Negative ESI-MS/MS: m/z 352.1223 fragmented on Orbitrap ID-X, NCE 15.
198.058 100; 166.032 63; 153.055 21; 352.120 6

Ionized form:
[M-H]-
Formula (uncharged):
C17H23NO5S
Into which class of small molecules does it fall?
Organoheterocyclic compounds > Thiophenes > Thiophene carboxylic acids and derivatives
Predicted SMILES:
CCCc1cc(C(=O)OC)c(NC(=O)C2CCCCC2C(=O)O)s1
